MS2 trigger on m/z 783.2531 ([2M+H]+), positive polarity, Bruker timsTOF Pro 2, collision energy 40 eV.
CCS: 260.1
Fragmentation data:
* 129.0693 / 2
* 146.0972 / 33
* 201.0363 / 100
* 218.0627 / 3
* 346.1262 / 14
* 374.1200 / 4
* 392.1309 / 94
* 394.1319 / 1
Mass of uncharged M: 391.1231. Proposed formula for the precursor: C40H39F4N2O10+. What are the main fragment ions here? 392.1309 C20H20F2NO5+, 374.1200 C20H18F2NO4+, 201.0363 C9H7F2O3+. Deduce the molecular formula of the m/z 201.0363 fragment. C9H7F2O3+. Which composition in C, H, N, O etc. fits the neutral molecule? C20H19F2NO5. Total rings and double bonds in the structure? 11. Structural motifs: carboxylic acid; amide; methoxy; benzene ring; pyrrolidine. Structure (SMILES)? COc1cc(C(=O)N2C(C(=O)O)CCC2c2ccccc2)ccc1OC(F)F.
